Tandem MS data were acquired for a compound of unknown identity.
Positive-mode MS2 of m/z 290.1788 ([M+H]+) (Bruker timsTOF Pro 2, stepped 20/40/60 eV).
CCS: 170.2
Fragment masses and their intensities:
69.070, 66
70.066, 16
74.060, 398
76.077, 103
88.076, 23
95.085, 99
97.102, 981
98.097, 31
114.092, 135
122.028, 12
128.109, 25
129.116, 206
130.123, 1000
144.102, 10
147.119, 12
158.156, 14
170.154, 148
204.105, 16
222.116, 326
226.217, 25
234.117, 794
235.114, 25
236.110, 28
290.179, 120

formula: C14H27NO3S
rdbe: 2
smiles: CC(C)C1CN(S(=O)(=O)CC2CCCCC2)CCO1
